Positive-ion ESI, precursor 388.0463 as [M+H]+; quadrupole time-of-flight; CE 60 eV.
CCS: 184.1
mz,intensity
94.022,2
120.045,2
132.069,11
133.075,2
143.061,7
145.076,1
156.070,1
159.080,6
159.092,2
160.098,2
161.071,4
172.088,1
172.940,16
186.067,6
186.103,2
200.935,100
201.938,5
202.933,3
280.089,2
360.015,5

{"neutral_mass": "387.0383", "precursor_ion": "C18H16BrFN3O+", "fragments": "360.015 C16H12BrFN3O+; 200.935 C7H3BrFO+; 186.067 C10H8N3O+; 172.940 C6H3BrF+", "neutral_losses": "C2H4 (ethylene) to 360.015", "formula": "C18H15BrFN3O", "rdbe": "12", "groups": "amide; benzene ring; imidazole; aryl fluoride; aryl bromide", "smiles": "CCn1ccnc1-c1cccc(NC(=O)c2c(F)cccc2Br)c1"}
